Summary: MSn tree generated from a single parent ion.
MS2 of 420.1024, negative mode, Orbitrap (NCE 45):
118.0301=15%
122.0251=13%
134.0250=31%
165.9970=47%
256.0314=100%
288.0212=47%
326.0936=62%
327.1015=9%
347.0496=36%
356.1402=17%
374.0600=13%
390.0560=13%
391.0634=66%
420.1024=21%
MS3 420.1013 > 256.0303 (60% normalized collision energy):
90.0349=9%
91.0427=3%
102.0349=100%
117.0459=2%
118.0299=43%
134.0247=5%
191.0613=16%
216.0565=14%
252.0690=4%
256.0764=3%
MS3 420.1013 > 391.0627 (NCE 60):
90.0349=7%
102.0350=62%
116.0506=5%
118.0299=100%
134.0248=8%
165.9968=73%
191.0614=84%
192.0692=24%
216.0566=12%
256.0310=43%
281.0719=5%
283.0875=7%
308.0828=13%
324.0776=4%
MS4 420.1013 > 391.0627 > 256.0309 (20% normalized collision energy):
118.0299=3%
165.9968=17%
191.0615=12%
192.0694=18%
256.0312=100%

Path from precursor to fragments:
C22H18N3O4S- -(C9H10NO2)-> C13H8N2O2S-
C22H18N3O4S- -(C2H5)-> C20H13N3O4S- -(C7H5NO2)-> C13H8N2O2S-
Which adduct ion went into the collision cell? [M-H]-. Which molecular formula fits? C22H19N3O4S. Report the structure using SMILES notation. c1(C#N)ccc(S(=O)(=O)Nc2cccc(C(=O)Nc3ccccc3OCC)c2)cc1.
